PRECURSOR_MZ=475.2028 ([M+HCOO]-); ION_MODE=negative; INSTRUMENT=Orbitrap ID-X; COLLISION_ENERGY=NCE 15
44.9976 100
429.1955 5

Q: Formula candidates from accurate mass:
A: C23H36Cl2O3 (+1.0 ppm), C22H30N4O3S (+1.7 ppm), C18H38O7S2 (-3.0 ppm), C16H33Cl2FN6O2 (+4.6 ppm); 68 CHNOPSFCl formulas within 5 ppm
Q: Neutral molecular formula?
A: C22H30N4O3S
Q: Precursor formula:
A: C23H31N4O5S-
Q: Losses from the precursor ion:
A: CH2O2 (formic acid from the adduct) to 429.1955
Q: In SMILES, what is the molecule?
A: CCOC(=O)C1CCC(CNC(=O)N2CCCn3nc(-c4cccs4)cc3C2)CC1
